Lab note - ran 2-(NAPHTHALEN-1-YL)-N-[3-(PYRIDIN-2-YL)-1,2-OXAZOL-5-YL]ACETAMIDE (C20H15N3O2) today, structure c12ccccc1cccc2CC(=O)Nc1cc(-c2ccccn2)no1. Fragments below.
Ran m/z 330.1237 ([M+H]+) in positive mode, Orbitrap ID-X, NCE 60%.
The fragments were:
30-100%: m/z 96.0445, 141.0703 [C11H9+]
5-30%: m/z 121.0399, 78.0339 [C5H4N+], 145.0401 [C8H5N2O+], 119.0606 [C7H7N2+]
0-5%: m/z 120.0559, 107.0606, 117.0450 [C7H5N2+], 162.0668 [C8H8N3O+]
